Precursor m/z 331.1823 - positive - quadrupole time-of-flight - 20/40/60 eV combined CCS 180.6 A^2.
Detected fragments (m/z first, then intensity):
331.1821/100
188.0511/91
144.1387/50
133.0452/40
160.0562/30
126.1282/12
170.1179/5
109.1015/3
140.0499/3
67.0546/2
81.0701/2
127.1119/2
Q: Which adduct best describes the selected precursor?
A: [M+H]+
Q: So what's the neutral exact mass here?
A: 330.1744
Q: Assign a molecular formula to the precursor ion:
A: C19H24FN2O2+
Q: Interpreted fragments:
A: 188.0511 C11H7FNO+; 170.1179 C9H16NO2+; 160.0562 C10H7FN+; 144.1387 C8H18NO+; 126.1282 C8H16N+
Q: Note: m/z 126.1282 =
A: C8H16N+
Q: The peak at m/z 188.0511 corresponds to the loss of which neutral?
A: C8H17NO
Q: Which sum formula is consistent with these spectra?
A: C19H23FN2O2
Q: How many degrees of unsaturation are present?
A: 9
Q: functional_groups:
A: amide; alcohol; benzene ring; pyrrolidine; aryl fluoride
Q: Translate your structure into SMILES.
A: CCCC1(CO)CCN(C(=O)c2c[nH]cc2-c2ccc(F)cc2)C1
